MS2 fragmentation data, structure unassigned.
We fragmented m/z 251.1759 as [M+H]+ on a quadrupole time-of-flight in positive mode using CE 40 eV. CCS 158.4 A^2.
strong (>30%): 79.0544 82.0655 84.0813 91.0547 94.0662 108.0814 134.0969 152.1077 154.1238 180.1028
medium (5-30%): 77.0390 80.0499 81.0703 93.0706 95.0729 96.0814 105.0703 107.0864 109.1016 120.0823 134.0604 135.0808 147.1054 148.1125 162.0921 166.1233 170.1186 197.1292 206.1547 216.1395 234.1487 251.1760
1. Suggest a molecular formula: C14H22N2O2
2. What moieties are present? amide, tertiary amine, piperidine, alkyne
3. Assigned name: (2R,3S)-2-[1-(but-2-yn-1-yl)piperidin-4-yl]oxolane-3-carboxamide
4. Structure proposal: CC#CCN1CCC(C2OCCC2C(N)=O)CC1
